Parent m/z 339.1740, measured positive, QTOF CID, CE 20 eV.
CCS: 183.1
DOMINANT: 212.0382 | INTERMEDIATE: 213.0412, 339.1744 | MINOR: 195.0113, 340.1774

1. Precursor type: [M+H]+
2. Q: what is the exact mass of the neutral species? 338.1664
3. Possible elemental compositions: C15H20F2N6O (+0.2 ppm), C17H26N2O3S (+0.9 ppm), C10H23FN8O2S (+5.5 ppm); 42 CHNOPSFCl formulas within 10 ppm
4. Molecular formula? C17H26N2O3S
5. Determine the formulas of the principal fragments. 212.0382 C9H10NO3S+
6. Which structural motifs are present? amide, sulfonamide, benzene ring
7. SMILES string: Cc1cc(C)c(S(N)(=O)=O)cc1C(=O)N(CCC(C)C)C1CC1
